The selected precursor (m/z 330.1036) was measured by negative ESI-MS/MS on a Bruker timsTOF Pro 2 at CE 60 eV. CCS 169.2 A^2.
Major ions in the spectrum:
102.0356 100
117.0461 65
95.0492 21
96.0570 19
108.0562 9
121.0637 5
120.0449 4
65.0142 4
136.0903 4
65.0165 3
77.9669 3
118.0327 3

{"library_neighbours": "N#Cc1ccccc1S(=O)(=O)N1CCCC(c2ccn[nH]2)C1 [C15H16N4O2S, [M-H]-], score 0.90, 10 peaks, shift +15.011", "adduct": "[M-H]-", "candidate_formulas": "C15H17N5O2S (+1.8 ppm), C14H22ClN3O2S (-3.8 ppm), C8H17F3N7O2P (-7.5 ppm), C15H14FN5O3 (+8.5 ppm); 59 CHNOPSFCl formulas within 10 ppm", "formula": "C15H17N5O2S", "smiles": "Cc1nc(C2CCCN(S(=O)(=O)c3ccccc3C#N)C2)n[nH]1", "name": "2-{[3-(5-methyl-1H-1,2,4-triazol-3-yl)piperidin-1-yl]sulfonyl}benzonitrile"}
